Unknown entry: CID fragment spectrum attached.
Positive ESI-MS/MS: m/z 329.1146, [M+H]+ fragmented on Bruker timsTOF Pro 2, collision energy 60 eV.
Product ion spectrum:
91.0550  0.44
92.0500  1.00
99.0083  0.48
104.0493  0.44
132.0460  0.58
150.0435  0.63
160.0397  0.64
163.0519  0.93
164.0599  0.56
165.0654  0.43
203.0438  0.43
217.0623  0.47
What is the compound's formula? C17H16N2O5. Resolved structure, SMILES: c1cc(NC(=O)C2C3C=CC(C3)C2C(=O)O)cc2oc(=O)n(C)c12.
